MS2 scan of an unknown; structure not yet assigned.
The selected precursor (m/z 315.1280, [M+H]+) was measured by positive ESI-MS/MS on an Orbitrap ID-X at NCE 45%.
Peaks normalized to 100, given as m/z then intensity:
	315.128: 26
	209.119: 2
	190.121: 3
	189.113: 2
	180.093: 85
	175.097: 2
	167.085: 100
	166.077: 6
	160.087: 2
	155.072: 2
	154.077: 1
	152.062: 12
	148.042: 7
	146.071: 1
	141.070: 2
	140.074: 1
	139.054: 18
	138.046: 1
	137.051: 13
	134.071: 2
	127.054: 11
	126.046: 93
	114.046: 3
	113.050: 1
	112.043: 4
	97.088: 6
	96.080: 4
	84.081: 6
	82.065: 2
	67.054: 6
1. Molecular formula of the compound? C13H19FN4O2S
2. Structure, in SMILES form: CN(C1CCCN(c2ncncc2F)C1)S(=O)(=O)C1CC1
